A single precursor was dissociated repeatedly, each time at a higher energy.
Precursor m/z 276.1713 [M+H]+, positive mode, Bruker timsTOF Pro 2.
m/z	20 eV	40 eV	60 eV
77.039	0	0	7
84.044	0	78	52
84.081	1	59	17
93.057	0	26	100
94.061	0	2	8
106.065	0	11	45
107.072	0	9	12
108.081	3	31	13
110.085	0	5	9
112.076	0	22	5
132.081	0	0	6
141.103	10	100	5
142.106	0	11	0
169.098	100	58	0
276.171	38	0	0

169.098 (C8H13N2O2+) rules the low-energy spectrum, and 93.057 (C6H7N+) rules the high-energy one.
{"fragments": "169.098 C8H13N2O2+, 141.103 C7H13N2O+, 112.076 C6H10NO+, 108.081 C7H10N+, 106.065 C7H8N+, 93.057 C6H7N+, 84.081 C5H10N+, 84.044 C4H6NO+", "formula": "C15H21N3O2", "name": "(5S)-1,5-dimethyl-3-{2-[methyl(phenyl)amino]propyl}imidazolidine-2,4-dione", "smiles": "CC1C(=O)N(CC(C)N(C)c2ccccc2)C(=O)N1C"}
